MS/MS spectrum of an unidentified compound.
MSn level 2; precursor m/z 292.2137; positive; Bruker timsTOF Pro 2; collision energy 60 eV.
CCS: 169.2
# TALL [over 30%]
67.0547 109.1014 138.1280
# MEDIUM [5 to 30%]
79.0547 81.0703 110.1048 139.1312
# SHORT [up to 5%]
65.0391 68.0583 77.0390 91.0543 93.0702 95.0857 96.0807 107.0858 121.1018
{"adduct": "[M+H]+", "neutral_mass": "291.2059", "precursor_ion": "C15H26N5O+", "fragments": "138.1280 C9H16N+, 109.1014 C8H13+, 81.0703 C6H9+, 79.0547 C6H7+, 67.0547 C5H7+", "formula": "C15H25N5O", "rdbe": "6", "groups": "amide; secondary amine; piperidine", "smiles": "CN(Cc1cn(C)nn1)C(=O)C1NCCC2CCCCC21"}
